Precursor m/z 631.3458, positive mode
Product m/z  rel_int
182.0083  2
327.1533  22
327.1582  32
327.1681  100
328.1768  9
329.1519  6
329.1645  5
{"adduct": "[2M+Na]+", "neutral_mass": "304.1787", "formula": "C17H24N2O3", "instrument": "Bruker timsTOF Pro 2", "collision_energy": "60 eV", "ccs": "263.8"}
